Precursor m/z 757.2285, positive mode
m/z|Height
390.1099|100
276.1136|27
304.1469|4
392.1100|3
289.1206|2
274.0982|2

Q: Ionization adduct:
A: [2M+Na]+
Q: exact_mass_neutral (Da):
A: 367.1200
Q: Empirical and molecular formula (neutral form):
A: C19H18ClN5O
Q: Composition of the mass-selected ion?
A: C38H36Cl2N10NaO2+
Q: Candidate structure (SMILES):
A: CN1CCCN(C(=O)c2cn(-c3ccccc3)nn2)c2cc(Cl)ccc21
Q: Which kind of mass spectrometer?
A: Bruker timsTOF Pro 2
Q: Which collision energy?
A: 60 eV
Q: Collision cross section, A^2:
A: 280.0
